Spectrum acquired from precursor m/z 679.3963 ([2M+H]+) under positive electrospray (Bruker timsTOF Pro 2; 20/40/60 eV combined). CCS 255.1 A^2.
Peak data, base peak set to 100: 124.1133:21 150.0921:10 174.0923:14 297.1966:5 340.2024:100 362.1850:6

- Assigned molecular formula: C20H25N3O2
- Annotate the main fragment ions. 340.2024 C20H26N3O2+; 297.1966 C19H25N2O+; 174.0923 C11H12NO+; 150.0921 C9H12NO+; 124.1133 C8H14N+
- Tentative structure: O=C(NCc1cccc(N2CCCC2=O)c1)N1CC2CC=CCC2C1
- Compound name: N-{[3-(2-oxopyrrolidin-1-yl)phenyl]methyl}-2,3,3a,4,7,7a-hexahydro-1H-isoindole-2-carboxamide
